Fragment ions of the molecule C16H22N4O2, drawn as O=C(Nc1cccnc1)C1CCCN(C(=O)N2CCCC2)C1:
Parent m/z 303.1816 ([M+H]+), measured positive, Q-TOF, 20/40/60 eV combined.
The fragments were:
+++ [over 30%]:
98.0611 [C5H8NO+]	209.1291 [C11H17N2O2+]	303.1821 [C16H23N4O2+]
++ [5 to 30%]:
84.0820 [C5H10N+]	112.0766 [C6H10NO+]	121.0405 [C6H5N2O+]	188.1189 [C11H14N3+]	204.1139 [C11H14N3O+]	232.1089 [C12H14N3O2+]
+ [up to 5%]:
181.1344 [C10H17N2O+]
Collision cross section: 175.2
